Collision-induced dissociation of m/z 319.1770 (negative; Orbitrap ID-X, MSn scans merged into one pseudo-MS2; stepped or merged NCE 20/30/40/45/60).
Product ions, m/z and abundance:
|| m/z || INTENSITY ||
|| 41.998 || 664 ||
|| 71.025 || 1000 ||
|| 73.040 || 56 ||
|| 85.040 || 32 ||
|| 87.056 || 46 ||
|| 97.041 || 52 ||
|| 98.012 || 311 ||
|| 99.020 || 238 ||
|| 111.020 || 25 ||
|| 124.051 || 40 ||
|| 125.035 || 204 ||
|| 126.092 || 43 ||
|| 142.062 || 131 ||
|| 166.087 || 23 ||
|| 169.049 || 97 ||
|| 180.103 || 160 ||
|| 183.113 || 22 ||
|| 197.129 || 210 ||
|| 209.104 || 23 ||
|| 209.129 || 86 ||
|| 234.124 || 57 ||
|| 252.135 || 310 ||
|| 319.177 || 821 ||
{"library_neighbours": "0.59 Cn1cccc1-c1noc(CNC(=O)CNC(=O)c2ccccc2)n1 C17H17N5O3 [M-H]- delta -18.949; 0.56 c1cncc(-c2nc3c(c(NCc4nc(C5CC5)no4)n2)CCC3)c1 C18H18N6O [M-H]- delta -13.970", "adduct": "[M-H]-", "candidate_formulas": "C10H25N8O2P (+1.5 ppm), C16H24N4O3 (-1.8 ppm), C15H28O7 (+2.4 ppm), C16H27ClF2N2 (+3.7 ppm); 10 CHNOPSFCl formulas within 5 ppm", "formula": "C16H24N4O3", "fragments": "197.129 C10H17N2O2-; 180.103 C10H14NO2-; 125.035 C5H5N2O2-; 71.025 C2H3N2O-; 41.998 CNO-", "smiles": "CC(NC(=O)C1CCCCC1)C(=O)NCc1nc(C2CC2)no1"}
